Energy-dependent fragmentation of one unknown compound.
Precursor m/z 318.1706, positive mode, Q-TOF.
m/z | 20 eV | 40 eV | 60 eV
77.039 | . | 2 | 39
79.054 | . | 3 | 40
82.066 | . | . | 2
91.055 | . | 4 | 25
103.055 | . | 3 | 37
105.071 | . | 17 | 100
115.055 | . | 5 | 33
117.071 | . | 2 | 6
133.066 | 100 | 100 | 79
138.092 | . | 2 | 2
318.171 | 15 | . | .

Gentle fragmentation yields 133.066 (C9H9O+) as the main ion, while stronger fragmentation makes 105.071 (C8H9+) the main ion.
{"adduct": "[M+H]+", "fragments": "133.066 C9H9O+, 115.055 C9H7+, 105.071 C8H9+, 103.055 C8H7+, 91.055 C7H7+, 79.054 C6H7+, 77.039 C6H5+", "formula": "C18H23NO4", "smiles": "O=C(C1OCCc2ccccc21)N1CCCCC1CCC(=O)O"}
